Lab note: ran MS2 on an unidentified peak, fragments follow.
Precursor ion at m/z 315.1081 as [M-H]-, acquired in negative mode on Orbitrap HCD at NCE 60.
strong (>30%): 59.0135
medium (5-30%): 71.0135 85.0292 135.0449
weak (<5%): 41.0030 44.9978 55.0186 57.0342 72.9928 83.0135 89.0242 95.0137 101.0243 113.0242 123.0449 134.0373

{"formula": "C14H20O8", "np_class": "Shikimates and Phenylpropanoids; Phenylethanoids (C6-C2); Phenylethanoids", "smiles": "OCC1OC(OCCc2ccc(O)c(O)c2)C(O)C(O)C1O", "name": "dopaol beta-D-glucoside", "reported_from": "Sargentodoxa cuneata, Marchantia polymorpha, among others"}
